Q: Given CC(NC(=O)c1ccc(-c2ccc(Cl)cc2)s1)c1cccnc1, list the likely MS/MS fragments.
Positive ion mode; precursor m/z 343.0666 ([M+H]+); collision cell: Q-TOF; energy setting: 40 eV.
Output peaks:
HIGH: 220.9827
MID: 106.0656,149.0157
LOW: 107.0642,121.0767,192.9877,310.0330,343.0674
